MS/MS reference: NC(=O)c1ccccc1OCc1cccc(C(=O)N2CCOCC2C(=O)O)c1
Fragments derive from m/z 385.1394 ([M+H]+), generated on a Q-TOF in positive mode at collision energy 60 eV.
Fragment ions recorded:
                  mz    RelativeIntensity
             65.0392                    3
             90.0470                    4
             91.0547                  100
            119.0496                   38
            121.0287                    3
            131.0497                    4
            134.0604                    6
            135.0444                    7
            153.0704                    3
            172.0763                    5
Ion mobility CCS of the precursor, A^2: 183.2
